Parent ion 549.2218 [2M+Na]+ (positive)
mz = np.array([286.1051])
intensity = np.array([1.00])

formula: C14H17NO4
instrument: Bruker timsTOF Pro 2
collision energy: 20 eV
ccs: 236.8
